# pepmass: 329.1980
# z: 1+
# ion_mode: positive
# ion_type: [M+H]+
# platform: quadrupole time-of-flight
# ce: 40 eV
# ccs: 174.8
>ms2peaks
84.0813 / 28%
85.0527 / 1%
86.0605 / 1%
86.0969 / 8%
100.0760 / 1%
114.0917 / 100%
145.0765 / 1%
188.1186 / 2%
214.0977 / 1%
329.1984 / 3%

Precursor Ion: C18H25N4O2+
Fragments: 114.0917 C6H12NO+; 86.0969 C5H12N+; 84.0813 C5H10N+
Formula: C18H24N4O2
Groups: amide, tertiary amine, aniline nitrogen, nitrile, benzene ring, piperazine, morpholine
Smiles: CCN1CCOC(C(=O)N2CCN(c3ccccc3C#N)CC2)C1
Name: 2-[4-(4-ethylmorpholine-2-carbonyl)piperazin-1-yl]benzonitrile
